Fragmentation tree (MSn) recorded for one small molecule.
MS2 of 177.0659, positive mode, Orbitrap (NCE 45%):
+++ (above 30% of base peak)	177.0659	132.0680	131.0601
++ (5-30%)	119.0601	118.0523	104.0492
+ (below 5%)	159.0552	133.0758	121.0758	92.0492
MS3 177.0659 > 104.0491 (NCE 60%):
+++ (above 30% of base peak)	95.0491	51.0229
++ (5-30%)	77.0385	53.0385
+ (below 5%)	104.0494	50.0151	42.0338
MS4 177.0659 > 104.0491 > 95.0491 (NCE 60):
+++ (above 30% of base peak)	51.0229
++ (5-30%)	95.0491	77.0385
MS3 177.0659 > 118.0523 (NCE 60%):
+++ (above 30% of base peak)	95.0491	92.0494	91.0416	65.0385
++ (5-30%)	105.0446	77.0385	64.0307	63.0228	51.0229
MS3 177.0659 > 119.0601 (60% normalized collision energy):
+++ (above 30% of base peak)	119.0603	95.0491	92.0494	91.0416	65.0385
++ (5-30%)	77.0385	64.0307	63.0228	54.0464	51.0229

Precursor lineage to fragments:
C9H9N2O2+ -(C2H3O2)-> C7H6N2+
C9H9N2O2+ -(C2H2O2)-> C7H7N2+
ADDUCT: [M+H]+
FORMULA: C9H8N2O2
SMILES: O=C(O)Cn1cnc2ccccc21
